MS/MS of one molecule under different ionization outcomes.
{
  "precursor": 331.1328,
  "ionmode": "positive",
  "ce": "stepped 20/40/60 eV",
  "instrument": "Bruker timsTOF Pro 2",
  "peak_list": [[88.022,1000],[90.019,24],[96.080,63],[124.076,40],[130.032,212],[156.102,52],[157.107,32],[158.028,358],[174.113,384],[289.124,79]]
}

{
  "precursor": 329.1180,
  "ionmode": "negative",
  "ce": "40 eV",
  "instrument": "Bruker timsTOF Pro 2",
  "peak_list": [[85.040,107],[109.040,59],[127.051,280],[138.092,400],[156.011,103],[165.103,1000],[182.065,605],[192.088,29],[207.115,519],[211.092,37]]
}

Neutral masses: 330.1255 from 331.1328 as [M+H]+; 330.1253 from 329.1180 as [M-H]-.
Q: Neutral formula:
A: C14H22N2O5S
Q: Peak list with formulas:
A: from the [M-H]- precursor, 207.115 C11H15N2O2-, 182.065 C9H12NOS-, 165.103 C9H13N2O-, 138.092 C8H12NO-, 127.051 C5H7N2O2-
Q: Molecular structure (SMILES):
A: C(C)(=O)N1CSCC1C(=O)N1CCC(COC)(C(=O)O)CC1
